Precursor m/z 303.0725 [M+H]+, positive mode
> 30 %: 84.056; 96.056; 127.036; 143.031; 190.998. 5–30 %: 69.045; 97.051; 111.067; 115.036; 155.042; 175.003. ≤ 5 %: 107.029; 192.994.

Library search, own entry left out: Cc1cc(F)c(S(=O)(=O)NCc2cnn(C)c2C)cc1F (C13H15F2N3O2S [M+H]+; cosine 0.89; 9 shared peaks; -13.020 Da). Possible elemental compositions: C11H12F2N4O2S (+1.1 ppm), C13H18O4S2 (+1.9 ppm), C8H14Cl2F2N6 (+9.0 ppm); 58 CHNOPSFCl formulas within 10 ppm. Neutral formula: C11H12F2N4O2S. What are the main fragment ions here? 190.998 C7H5F2O2S+, 127.036 C7H5F2+, 96.056 C4H6N3+. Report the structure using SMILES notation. Cc1cc(S(=O)(=O)NCc2nncn2C)c(F)cc1F. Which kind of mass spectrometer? Bruker timsTOF Pro 2. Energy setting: 40 eV. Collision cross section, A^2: 164.1.
